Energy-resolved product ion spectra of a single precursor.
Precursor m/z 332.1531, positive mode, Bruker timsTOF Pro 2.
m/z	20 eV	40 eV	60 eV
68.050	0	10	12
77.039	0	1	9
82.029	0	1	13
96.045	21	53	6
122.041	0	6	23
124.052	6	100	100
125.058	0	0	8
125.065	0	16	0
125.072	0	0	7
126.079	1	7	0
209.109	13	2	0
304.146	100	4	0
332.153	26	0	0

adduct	[M+H]+
fragments	209.109 C11H14FN2O+; 125.065 C7H8FN+; 122.041 C7H5FN+; 68.050 C4H6N+
formula	C16H18FN5O2
smiles	CN(C(=O)Cc1cnnn1C)C1CCN(c2ccccc2F)C1=O
